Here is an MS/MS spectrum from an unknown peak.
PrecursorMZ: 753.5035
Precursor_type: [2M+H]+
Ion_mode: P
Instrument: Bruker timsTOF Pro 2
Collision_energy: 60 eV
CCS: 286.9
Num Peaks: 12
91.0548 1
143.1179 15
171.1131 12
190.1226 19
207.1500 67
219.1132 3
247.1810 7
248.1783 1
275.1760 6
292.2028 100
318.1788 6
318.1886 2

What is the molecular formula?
C20H32N4O3
Any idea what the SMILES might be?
CCCNC(=O)NC(C)(C)C(=O)NCc1ccc(C(=O)N(C)C(C)C)cc1
